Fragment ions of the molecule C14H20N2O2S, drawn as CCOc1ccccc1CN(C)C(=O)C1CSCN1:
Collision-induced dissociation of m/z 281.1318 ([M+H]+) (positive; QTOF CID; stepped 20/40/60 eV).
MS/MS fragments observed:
135.081;100% [C9H11O+]
117.070;3% [C9H9+]
107.086;9% [C8H11+]
107.050;12% [C7H7O+]
91.055;51% [C7H7+]
79.055;3% [C6H7+]
77.039;6% [C6H5+]
CCS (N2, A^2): 163.6
